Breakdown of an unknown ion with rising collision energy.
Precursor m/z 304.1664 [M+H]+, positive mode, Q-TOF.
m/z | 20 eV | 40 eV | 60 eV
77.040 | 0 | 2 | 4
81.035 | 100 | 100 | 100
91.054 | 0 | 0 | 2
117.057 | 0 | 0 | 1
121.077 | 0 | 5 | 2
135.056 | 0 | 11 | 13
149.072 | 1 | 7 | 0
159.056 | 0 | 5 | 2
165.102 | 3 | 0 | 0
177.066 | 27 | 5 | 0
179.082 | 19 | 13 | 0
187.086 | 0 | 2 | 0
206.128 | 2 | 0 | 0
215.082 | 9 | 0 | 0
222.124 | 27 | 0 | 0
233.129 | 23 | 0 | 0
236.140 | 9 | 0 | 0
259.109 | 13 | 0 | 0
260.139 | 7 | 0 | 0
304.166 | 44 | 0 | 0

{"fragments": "259.109 C14H15N2O3+, 222.124 C11H16N3O2+, 179.082 C9H11N2O2+, 177.066 C9H9N2O2+, 135.056 C7H7N2O+, 81.035 C5H5O+", "formula": "C16H21N3O3", "smiles": "CCN(Cc1ccoc1)C(=O)c1n[nH]c2c1CC(C)OC2C"}
